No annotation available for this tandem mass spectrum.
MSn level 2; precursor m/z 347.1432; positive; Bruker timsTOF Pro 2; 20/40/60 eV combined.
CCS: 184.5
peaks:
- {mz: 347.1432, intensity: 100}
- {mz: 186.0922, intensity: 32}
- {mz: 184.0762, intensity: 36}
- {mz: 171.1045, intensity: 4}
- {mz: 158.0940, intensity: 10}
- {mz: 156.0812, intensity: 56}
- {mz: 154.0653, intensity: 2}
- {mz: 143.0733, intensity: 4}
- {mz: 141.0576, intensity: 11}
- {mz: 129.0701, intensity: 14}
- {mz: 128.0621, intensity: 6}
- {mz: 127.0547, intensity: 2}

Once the [M+H]+ adduct is accounted for, M = 347.1432 - 1.0073 = 346.1359 Da.
My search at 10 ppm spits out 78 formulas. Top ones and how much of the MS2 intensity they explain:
C18H20ClFN4 -0.4 ppm, 94%
C16H16F2N6O +1.6 ppm, 94%
C9H24FN6O3PS +2.0 ppm, 100%
C18H22N2O3S +2.3 ppm, 100%
C19H15FN6 +4.9 ppm, 94%
Rather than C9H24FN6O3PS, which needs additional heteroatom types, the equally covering C18H22N2O3S is selected (+2.3 ppm, RDBE 9).
Fragment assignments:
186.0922 C12H12NO+, loss of C6H11NO2S
184.0762 C12H10NO+, loss of C6H13NO2S
156.0812 C11H10N+, loss of C7H13NO3S
143.0733 C10H9N+, loss of C8H14NO3S
Fragment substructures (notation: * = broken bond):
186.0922 *C(=O)c1cc2ccc(C)cc2nc1C
184.0762 *C(=O)c1cc2ccc(C)cc2nc1C
156.0812 *c1cc2ccc(C)cc2nc1C
Output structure c1c(C)ccc2cc(C(=O)N3CCS(=O)(=O)C(C)C3C)c(C)nc12, formula C18H22N2O3S.
